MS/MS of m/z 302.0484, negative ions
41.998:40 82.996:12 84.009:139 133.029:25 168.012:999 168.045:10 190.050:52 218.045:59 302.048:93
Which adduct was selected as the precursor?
[M-H]-
Which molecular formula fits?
C15H13NO4S
Suggested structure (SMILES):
O=C(NCC(O)c1ccc(-c2ccco2)o1)c1cccs1
Instrument:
Orbitrap ID-X
CE:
NCE 20
